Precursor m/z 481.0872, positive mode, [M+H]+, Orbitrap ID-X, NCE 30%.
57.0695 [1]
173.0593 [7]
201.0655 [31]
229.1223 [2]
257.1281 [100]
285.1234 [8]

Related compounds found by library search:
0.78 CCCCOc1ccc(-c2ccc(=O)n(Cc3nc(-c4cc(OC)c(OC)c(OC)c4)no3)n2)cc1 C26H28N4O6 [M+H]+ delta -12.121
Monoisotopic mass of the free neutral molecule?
480.0797
What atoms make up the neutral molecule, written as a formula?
C23H21BrN4O3
Predicted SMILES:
CCCCOc1ccc(-c2ccc(=O)n(Cc3nc(-c4ccccc4Br)no3)n2)cc1
What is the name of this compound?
2-{[3-(2-BROMOPHENYL)-1,2,4-OXADIAZOL-5-YL]METHYL}-6-(4-BUTOXYPHENYL)-2,3-DIHYDROPYRIDAZIN-3-ONE
